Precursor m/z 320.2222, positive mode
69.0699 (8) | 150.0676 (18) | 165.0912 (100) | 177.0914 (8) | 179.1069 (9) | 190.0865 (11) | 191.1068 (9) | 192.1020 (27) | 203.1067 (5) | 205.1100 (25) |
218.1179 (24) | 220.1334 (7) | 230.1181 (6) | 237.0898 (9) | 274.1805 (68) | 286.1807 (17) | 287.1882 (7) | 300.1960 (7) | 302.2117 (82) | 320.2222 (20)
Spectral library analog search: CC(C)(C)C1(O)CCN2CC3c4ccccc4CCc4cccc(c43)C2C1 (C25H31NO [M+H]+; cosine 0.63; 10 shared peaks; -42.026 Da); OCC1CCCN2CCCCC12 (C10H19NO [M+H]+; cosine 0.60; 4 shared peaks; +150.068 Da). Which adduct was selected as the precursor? [M+H]+. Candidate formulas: C19H29NO3 (+0.6 ppm), C17H31F2NS (+1.2 ppm), C16H30FNO4 (-3.0 ppm); 6 CHNOPSFCl formulas within 5 ppm. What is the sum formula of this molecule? C19H29NO3. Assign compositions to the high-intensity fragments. 302.2117 C19H28NO2+, 274.1805 C17H24NO2+, 205.1100 C12H15NO2+, 192.1020 C11H14NO2+, 165.0912 C10H13O2+. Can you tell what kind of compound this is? Organoheterocyclic compounds / Tetrahydroisoquinolines. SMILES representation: c1(OC)cc2c(cc1OC)CCN1CC(CC(C)C)C(O)CC21. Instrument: Orbitrap ID-X. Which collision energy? NCE 45%.
